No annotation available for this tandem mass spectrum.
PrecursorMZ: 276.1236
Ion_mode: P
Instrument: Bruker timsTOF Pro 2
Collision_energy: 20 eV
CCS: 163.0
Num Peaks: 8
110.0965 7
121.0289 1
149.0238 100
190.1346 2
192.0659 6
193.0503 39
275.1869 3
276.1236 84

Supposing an [M+H]+ ion, M works out to 276.1236 - 1.0073 = 275.1163 Da.
10 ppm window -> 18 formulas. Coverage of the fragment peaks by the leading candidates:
C8H17N7O2S -0.4 ppm, 97%
C15H17NO4 +2.1 ppm, 98%
C13H19F2NOS +2.8 ppm, 97%
C10H18ClN5O2 +5.2 ppm, 96%
Coverage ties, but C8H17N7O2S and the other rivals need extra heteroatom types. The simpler C15H17NO4 is right (+2.1 ppm; RDBE 8).
So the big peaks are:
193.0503 C10H9O4+, loss of C5H9N
192.0659 C10H10NO3+, loss of C5H8O
149.0238 C8H5O3+, loss of C7H13NO
110.0965 C7H12N+, loss of C8H6O4
Fragment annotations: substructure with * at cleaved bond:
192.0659 *CCN(*)C(=O)c1cccc(C(=O)O)c1
149.0238 *C(=O)c1cccc(C(=O)O)c1
The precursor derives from 3-{octahydrocyclopenta[b][1,4]oxazine-4-carbonyl}benzoic acid (C15H17NO4), SMILES O=C(O)c1cccc(C(=O)N2CCOC3CCCC32)c1.
